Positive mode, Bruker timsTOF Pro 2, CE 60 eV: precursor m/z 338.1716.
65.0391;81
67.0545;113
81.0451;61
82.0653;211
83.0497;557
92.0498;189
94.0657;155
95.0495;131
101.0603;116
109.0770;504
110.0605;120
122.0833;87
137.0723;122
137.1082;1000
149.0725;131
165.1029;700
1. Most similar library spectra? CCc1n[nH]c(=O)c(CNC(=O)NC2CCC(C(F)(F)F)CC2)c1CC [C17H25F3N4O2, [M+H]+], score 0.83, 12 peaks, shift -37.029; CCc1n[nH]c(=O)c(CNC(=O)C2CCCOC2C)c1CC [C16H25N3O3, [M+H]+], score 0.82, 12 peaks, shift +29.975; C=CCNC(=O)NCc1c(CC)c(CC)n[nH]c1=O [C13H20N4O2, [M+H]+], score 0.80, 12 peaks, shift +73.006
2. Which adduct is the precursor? [M+H]+
3. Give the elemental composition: C16H23N3O5
4. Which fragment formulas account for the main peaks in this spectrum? 165.1029 C9H13N2O+; 137.1082 C8H13N2+; 83.0497 C5H7O+
5. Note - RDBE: 7
6. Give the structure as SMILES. CCc1n[nH]c(=O)c(CNC(=O)C2CC(C)C(C(=O)O)O2)c1CC
